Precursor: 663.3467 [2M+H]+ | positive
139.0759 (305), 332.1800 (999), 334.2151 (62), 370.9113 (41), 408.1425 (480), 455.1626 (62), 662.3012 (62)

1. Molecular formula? C18H22FN3O2
2. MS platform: Bruker timsTOF Pro 2
3. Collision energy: 20/40/60 eV combined
4. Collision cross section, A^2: 243.9
